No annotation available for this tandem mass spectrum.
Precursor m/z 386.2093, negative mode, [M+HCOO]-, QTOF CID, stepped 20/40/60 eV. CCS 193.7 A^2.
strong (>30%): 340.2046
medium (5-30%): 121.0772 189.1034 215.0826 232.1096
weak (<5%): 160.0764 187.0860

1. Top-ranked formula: C20H27N3O2
2. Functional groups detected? amide, urea, benzene ring
3. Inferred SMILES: C(NC(=O)NCCC1=CCCCC1)c1cccc(NC(=O)C2CC2)c1
